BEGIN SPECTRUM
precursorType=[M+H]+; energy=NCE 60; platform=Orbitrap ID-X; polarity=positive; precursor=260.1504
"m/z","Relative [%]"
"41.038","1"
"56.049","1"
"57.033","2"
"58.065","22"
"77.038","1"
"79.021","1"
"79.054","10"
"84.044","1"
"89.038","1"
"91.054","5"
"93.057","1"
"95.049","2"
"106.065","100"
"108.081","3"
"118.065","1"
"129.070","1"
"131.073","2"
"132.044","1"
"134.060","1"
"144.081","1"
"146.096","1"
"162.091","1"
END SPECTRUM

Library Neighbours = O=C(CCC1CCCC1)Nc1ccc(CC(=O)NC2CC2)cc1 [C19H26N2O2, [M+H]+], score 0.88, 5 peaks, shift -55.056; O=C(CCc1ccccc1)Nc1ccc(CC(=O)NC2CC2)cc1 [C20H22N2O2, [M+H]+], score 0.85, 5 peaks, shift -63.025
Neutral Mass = 259.1433
Candidate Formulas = C13H17N5O (-0.7 ppm), C13H25NS2 (+1.1 ppm), C8H17F4N5 (+4.3 ppm), C12H21NO5 (+4.4 ppm)
Formula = C13H17N5O
Fragments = 108.081 C7H10N+; 106.065 C7H8N+; 91.054 C7H7+; 79.054 C6H7+; 58.065 C3H8N+
Groups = amide; primary amine; benzene ring
Smiles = CC(CN)C(=O)Nc1cccc(Cn2cncn2)c1
Name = 3-amino-2-methyl-N-{3-[(1H-1,2,4-triazol-1-yl)methyl]phenyl}propanamide
